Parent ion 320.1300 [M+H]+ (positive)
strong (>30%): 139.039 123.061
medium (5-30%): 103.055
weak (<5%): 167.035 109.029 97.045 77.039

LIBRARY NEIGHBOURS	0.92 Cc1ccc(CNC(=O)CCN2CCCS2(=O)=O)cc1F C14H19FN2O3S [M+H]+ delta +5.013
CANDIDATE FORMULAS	C14H19F2NO5 (-1.3 ppm), C17H18FNO4 (+2.3 ppm), C13H23ClN3O2P (+3.4 ppm), C10H23F2N3O2S2 (+8.6 ppm), C10H23FNO7P (+9.7 ppm); 45 CHNOPSFCl formulas within 10 ppm
FORMULA	C17H18FNO4
GROUPS	amide; benzene ring; aryl fluoride
NAME	N-[(4-fluoro-2-methylphenyl)methyl]-N-methyl-2-[(2-methyl-4-oxo-4H-pyran-3-yl)oxy]acetamide
SMILES	O=c1ccoc(C)c1OCC(=O)N(C)Cc1ccc(F)cc1C
INSTRUMENT	Bruker timsTOF Pro 2
COLLISION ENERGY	40 eV
CCS	171.7
